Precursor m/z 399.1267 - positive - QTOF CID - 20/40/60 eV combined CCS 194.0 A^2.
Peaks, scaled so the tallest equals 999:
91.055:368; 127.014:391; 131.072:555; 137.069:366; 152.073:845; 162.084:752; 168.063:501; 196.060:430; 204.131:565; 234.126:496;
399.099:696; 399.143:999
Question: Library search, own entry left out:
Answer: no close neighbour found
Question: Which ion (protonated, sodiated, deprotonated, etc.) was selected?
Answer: [M+H]+
Question: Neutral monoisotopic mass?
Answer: 398.1190
Question: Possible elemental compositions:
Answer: C13H21F6N2O3P (+0.1 ppm), C17H25F3O3S2 (-0.7 ppm), C20H16F2N4O3 (+0.9 ppm), C15H20ClFN8S (-2.5 ppm), C16H24F2O7S (-4.2 ppm); 177 CHNOPSFCl formulas within 10 ppm
Question: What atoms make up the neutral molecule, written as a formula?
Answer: C20H16F2N4O3
Question: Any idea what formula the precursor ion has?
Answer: C20H17F2N4O3+
Question: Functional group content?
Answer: amide, lactam, benzene ring, aryl fluoride
Question: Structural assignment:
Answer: Cc1nnc(-c2cccc(C(=O)NC3CC(=O)N(c4c(F)cccc4F)C3)c2)o1
